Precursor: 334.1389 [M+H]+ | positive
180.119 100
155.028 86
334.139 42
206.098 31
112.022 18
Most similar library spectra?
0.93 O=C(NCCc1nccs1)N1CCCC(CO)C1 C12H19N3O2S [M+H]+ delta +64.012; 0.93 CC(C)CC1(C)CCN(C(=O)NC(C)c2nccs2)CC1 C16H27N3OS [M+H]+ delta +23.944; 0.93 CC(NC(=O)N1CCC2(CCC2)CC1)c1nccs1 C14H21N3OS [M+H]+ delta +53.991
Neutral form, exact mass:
333.1311
Based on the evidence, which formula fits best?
C17H20FN3OS
Determine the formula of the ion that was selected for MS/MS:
C17H21FN3OS+
Peak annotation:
206.098 C12H13FNO+, 180.119 C11H15FN+, 155.028 C6H7N2OS+
Can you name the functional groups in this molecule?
urea; benzene ring; pyrrolidine; thiazole; aryl fluoride
Q: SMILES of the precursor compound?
c1c(F)cccc1CC1CCCN1C(=O)NCc1csc(C)n1
Instrument:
Bruker timsTOF Pro 2
Which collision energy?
20 eV
Collision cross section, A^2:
169.7
